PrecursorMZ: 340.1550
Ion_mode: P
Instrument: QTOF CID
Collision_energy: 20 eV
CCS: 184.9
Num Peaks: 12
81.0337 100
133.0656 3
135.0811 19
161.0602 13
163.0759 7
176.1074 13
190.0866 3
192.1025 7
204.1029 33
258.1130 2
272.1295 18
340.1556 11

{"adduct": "[M+H]+", "candidate_formulas": "C20H21NO4 (+2.0 ppm), C10H22FN7O3S (-3.4 ppm), C12H26ClN5O2S (-5.5 ppm), C13H26NO7P (+8.9 ppm); 46 CHNOPSFCl formulas within 10 ppm", "formula": "C20H21NO4", "fragments": "272.1295 C16H18NO3+; 204.1029 C12H14NO2+; 192.1025 C11H14NO2+; 176.1074 C11H14NO+; 163.0759 C10H11O2+; 161.0602 C10H9O2+; 135.0811 C9H11O+; 81.0337 C5H5O+", "smiles": "O=C(COc1ccc(CC)cc1)N(Cc1ccco1)Cc1ccco1"}
